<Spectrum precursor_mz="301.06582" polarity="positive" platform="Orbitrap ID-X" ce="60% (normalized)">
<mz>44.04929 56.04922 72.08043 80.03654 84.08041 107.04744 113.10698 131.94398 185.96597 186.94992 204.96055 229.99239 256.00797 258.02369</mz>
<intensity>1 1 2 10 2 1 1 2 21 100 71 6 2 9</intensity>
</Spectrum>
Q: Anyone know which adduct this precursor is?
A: [M+H]+
Q: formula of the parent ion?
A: C11H18BrN4O+
Q: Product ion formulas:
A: 258.02369 C9H13BrN3O+; 229.99239 C7H9BrN3O+; 186.94992 C5H4BrN2O+; 185.96597 C5H5BrN3+; 80.03654 C4H4N2+
Q: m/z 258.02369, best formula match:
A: C9H13BrN3O+
Q: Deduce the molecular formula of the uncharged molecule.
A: C11H17BrN4O
Q: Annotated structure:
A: c1c(Br)c(C(=O)N2CCN(CC)CC2)nn1C
